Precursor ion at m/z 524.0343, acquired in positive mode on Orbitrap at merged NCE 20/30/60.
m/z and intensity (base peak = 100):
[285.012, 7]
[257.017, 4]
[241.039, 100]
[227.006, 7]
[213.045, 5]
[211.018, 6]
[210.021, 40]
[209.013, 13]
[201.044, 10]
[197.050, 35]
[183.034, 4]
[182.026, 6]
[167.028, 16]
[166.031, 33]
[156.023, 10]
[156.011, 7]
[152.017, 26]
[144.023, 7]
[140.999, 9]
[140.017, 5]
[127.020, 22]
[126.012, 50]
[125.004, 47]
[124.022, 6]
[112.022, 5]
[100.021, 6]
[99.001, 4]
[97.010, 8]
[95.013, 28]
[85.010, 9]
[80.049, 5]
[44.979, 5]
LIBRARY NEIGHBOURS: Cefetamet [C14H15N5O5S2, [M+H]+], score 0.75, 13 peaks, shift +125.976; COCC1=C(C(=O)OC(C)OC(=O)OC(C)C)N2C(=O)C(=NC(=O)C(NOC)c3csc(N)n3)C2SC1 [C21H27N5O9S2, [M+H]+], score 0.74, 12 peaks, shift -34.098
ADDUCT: [M+H]+
FORMULA: C19H17N5O7S3
SMILES: CON=C(C(=O)NC1C(=O)N2C(C(=O)O)=C(CSC(=O)c3ccco3)CSC12)c1csc(N)n1
NAME: Ceftiofur
